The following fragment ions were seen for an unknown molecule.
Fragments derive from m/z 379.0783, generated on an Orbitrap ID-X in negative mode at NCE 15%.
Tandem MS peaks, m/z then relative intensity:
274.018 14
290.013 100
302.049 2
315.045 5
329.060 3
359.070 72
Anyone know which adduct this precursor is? [M-H]-. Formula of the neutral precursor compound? C18H13FN6OS. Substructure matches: aniline nitrogen; nitrile; benzene ring; morpholine; thiophene; aryl fluoride. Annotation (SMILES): N#Cc1ccc(-c2c(-c3ncn[nH]3)sc(N3CCOCC3)c2C#N)c(F)c1.
